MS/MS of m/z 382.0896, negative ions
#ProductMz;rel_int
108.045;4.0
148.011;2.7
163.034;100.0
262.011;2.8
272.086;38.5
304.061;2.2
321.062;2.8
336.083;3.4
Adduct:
[M+HCOO]-
Suggest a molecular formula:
C15H19N3O2S2
Peak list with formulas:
272.086 C14H14N3OS-; 163.034 C8H7N2S-; 108.045 C6H6NO-
Loss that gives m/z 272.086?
C2H6O3S
Enter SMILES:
Cn1cc(C(=O)NCC2(S(C)=O)CCC2)c(-c2cccs2)n1
Instrument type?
Bruker timsTOF Pro 2
Energy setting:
40 eV
Collision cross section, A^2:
191.9
